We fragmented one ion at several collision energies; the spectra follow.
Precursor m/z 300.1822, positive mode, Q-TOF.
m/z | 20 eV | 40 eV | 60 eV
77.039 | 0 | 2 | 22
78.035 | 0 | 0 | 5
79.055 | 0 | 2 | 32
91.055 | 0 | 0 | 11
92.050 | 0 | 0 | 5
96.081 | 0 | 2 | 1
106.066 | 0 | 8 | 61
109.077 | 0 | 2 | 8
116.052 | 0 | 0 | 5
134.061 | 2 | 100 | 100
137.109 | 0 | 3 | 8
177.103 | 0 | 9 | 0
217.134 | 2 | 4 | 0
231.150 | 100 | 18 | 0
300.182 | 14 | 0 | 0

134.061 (C8H8NO+) becomes the base peak at high energy, while 231.150 (C14H19N2O+) holds that role at low energy.
- Precursor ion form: [M+H]+
- Annotate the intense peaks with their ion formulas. 231.150 C14H19N2O+; 134.061 C8H8NO+; 106.066 C7H8N+; 91.055 C7H7+; 79.055 C6H7+; 77.039 C6H5+
- MolecularFormula: C16H21N5O
- Propose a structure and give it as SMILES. NC(=O)c1cccc(CN2CCCCC2Cn2ccnn2)c1
